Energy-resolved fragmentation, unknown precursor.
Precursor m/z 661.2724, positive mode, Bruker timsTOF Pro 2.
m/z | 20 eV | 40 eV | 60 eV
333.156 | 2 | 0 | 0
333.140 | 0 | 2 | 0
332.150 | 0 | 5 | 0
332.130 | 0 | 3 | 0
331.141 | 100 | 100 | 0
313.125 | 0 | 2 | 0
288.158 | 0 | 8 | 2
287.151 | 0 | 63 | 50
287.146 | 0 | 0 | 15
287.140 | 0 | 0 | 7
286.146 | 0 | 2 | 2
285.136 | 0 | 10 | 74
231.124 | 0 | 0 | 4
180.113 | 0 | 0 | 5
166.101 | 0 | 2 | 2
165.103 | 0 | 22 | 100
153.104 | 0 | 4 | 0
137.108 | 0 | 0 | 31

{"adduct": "[2M+H]+", "fragments": "287.151 C15H19N4O2+; 137.108 C8H13N2+", "formula": "C16H18N4O4", "smiles": "CCc1n[nH]c(=O)c(CNC(=O)c2cc(C(=O)O)ccn2)c1CC"}
